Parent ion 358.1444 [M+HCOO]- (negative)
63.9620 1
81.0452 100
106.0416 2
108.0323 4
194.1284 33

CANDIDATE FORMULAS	C14H23N3O3S (+0.6 ppm), C11H21F2N3O5 (+4.1 ppm), C14H26ClF2NS (+6.2 ppm), C14H20FN3O4 (+7.7 ppm); 33 CHNOPSFCl formulas within 10 ppm
FORMULA	C14H23N3O3S
FRAGMENTS	194.1284 C10H16N3O-; 81.0452 C4H5N2-
SMILES	Cc1c(C(=O)NCC(C)(C)C)cnn1C1CCS(=O)(=O)C1
INSTRUMENT	Bruker timsTOF Pro 2
COLLISION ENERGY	60 eV
CCS	187.9
